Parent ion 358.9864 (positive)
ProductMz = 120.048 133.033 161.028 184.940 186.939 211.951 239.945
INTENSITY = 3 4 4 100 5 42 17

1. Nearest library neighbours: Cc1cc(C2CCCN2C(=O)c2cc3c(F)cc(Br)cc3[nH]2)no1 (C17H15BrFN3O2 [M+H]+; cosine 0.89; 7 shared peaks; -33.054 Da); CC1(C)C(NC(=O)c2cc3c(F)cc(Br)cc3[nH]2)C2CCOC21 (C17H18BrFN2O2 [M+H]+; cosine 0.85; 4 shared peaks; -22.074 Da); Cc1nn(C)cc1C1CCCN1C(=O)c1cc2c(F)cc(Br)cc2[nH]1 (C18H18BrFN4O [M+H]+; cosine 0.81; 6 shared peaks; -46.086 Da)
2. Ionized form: [M+H]+
3. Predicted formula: C13H12BrFN2O2S
4. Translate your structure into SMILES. O=C(c1cc2c(F)cc(Br)cc2[nH]1)N1CCS(=O)CC1
5. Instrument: Bruker timsTOF Pro 2
6. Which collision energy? 60 eV
7. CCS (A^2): 171.2
